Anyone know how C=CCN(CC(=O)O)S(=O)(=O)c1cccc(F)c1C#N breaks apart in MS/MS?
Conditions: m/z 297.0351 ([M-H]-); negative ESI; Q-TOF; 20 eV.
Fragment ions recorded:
120.0252;100
136.0203;38
174.0598;3
183.9877;67
189.0822;3
239.0294;12
CCS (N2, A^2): 170.7
